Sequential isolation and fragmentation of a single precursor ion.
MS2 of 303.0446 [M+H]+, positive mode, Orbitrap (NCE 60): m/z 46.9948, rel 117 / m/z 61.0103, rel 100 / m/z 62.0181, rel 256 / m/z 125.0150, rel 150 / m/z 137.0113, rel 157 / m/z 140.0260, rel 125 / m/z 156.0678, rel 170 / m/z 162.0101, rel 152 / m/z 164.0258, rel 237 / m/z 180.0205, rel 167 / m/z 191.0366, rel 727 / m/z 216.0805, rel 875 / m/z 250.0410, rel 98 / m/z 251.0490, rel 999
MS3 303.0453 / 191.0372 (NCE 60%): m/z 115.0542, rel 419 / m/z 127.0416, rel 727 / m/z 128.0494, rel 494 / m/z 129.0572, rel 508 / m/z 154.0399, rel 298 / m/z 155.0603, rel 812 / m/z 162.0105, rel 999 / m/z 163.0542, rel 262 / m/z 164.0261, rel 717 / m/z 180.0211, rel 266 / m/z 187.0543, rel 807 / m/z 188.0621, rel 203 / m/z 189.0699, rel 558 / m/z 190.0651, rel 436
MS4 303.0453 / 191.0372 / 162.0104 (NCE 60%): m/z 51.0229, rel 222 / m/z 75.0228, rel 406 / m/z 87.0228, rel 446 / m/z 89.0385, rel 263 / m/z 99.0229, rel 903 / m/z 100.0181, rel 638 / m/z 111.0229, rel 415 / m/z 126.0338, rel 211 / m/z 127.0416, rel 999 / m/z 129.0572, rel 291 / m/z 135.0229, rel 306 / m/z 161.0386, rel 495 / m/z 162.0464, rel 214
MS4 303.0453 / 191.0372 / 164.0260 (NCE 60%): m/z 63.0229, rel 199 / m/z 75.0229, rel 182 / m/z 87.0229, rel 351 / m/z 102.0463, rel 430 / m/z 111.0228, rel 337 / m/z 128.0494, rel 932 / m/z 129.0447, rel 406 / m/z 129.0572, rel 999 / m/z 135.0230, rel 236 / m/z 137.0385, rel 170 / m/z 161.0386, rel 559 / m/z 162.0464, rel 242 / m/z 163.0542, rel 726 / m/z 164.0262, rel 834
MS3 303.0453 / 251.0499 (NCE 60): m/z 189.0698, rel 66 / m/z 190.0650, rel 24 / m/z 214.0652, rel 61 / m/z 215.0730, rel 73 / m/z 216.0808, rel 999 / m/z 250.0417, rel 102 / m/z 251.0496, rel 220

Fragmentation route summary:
C16H13Cl2N2+, minus C6H5Cl gives C10H8ClN2+, minus CH3N gives C9H5ClN+
C16H13Cl2N2+, minus C6H5Cl gives C10H8ClN2+, minus CHN gives C9H7ClN+
C16H13Cl2N2+, minus ClH3N gives C16H10ClN+
formula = C16H12Cl2N2
smiles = Nc1nc2cc(Cl)ccc2cc1Cc1ccc(Cl)cc1
